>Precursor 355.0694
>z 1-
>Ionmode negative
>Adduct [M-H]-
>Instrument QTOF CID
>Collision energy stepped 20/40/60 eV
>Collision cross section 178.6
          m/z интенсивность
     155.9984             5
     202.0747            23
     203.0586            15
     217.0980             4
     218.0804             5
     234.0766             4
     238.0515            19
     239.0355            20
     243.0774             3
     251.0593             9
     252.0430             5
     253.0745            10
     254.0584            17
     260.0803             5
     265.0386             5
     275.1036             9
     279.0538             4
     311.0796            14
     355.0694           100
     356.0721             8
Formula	C15H17ClN2O6
Smiles	COc1cc(C(=O)N2CCCC2C(=O)O)cc(Cl)c1OCC(N)=O
